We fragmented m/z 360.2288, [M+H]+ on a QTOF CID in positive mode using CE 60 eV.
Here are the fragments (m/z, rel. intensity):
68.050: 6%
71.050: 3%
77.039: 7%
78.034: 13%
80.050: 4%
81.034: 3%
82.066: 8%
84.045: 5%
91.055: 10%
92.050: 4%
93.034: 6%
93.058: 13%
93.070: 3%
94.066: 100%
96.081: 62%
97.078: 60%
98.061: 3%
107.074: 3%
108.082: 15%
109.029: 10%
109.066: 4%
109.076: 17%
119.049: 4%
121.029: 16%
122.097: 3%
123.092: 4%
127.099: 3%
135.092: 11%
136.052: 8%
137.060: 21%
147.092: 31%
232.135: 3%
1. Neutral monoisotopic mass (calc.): 359.2209
2. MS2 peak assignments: 147.092 C9H11N2+; 137.060 C8H9O2+; 121.029 C7H5O2+; 109.076 C6H9N2+; 108.082 C7H10N+; 97.078 C5H9N2+; 96.081 C6H10N+; 94.066 C6H8N+
3. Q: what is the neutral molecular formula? C20H29N3O3
4. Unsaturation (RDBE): 8
5. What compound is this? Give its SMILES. c1(C)nc(C2CC(OC)CN2CCOc2ccccc2OCC)[nH]c1C
6. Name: 2-[(2S,4R)-1-[2-(2-ethoxyphenoxy)ethyl]-4-methoxypyrrolidin-2-yl]-4,5-dimethyl-1H-imidazole
